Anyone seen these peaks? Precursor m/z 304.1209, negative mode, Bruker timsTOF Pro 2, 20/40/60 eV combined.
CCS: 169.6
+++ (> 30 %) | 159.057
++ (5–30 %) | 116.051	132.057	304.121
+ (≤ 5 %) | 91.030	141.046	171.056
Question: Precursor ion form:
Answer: [M-H]-
Question: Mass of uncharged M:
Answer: 305.1277
Question: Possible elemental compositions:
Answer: C17H15N5O (+1.7 ppm), C14H16FN5O2 (-2.1 ppm), C8H22Cl2FN7 (-5.2 ppm), C12H21FN3O3P (-7.5 ppm), C9H22ClF2N5S (+9.6 ppm); 30 CHNOPSFCl formulas within 10 ppm
Question: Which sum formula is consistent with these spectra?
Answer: C17H15N5O
Question: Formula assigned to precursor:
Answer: C17H14N5O-
Question: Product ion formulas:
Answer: 159.057 C9H7N2O-; 132.057 C7H6N3-; 116.051 C8H6N-
Question: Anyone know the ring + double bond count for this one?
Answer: 13
Question: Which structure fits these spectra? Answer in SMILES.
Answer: O=C(NCCc1nnc2ccccn12)c1cc2ccccc2[nH]1
